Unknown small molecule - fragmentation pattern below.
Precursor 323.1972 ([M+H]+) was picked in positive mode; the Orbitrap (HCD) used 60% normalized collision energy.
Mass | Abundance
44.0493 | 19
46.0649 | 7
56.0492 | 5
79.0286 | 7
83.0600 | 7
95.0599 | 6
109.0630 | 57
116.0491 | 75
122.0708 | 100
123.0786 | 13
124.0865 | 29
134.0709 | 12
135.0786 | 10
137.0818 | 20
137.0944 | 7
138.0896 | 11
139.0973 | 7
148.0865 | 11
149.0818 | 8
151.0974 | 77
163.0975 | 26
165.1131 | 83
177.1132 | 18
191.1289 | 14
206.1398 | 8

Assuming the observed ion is [M+H]+, M is 323.1972 - 1.0073 = 322.1899 Da.
5 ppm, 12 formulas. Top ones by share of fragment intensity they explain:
C10H26N8O2S -0.1 ppm, 26%
C17H26N2O4 +2.1 ppm, 20%
C18H22N6 -2.1 ppm, 100%
C18H22N6 was retained as the molecular formula: -2.1 ppm, RDBE 11, best fragment agreement.
Fragment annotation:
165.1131 C8H13N4+, loss of C10H10N2
151.0974 C7H11N4+, loss of C11H12N2
122.0708 C6H8N3+, loss of C12H15N3
116.0491 C8H6N+, loss of C10H17N5
109.0630 C5H7N3+, loss of C13H16N3
Q: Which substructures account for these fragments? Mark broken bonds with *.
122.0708 *c1ccc(N(C)C)nn1
116.0491 *Cc1ccc(C#N)cc1
So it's c1(N(C)C)ccc(N2CCN(Cc3ccc(C#N)cc3)CC2)nn1, which fits C18H22N6.
